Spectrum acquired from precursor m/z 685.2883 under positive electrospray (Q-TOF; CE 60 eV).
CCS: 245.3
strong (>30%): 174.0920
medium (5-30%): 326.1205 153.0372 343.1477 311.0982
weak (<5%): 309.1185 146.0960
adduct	[2M+H]+
formula	C19H22N2O2S
smiles	CS(=O)c1ccc(CNCc2cccc(N3CCCC3=O)c2)cc1
